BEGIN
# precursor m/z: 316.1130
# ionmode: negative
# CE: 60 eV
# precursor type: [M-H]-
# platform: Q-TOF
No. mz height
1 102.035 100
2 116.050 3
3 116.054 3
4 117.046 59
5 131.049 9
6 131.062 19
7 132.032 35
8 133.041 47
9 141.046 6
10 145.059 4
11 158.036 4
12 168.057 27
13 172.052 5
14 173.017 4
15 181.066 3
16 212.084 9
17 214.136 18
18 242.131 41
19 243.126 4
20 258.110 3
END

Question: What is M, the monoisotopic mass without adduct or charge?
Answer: 317.1198
Question: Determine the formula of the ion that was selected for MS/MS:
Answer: C16H18N3O2S-
Question: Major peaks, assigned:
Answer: 214.136 C13H16N3-; 173.017 C9H5N2S-; 168.057 C10H6N3-; 141.046 C9H5N2-; 131.062 C8H7N2-
Question: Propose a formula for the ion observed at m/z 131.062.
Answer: C8H7N2-
Question: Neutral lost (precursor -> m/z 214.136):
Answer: C3H2O2S
Question: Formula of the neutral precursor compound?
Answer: C16H19N3O2S
Question: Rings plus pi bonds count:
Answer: 9
Question: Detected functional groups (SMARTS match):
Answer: carboxylic acid; thioether; benzene ring; piperidine
Question: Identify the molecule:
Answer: 2-{[3-(4-methylpiperidin-1-yl)quinoxalin-2-yl]sulfanyl}acetic acid
Question: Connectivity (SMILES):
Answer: n1c(N2CCC(C)CC2)c(SCC(=O)O)nc2ccccc12
